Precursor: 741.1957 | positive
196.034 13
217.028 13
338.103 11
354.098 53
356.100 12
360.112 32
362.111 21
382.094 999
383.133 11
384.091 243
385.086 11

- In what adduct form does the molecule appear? [2M+Na]+
- Determine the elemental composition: C18H18ClN3O3
- Report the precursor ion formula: C36H36Cl2N6NaO6+
- SMILES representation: C1(=O)C(NC(=O)c2onc3c2CCCC3)CCN1c1ccccc1Cl
- Instrument: Bruker timsTOF Pro 2
- CE: 60 eV
- CCS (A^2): 257.8
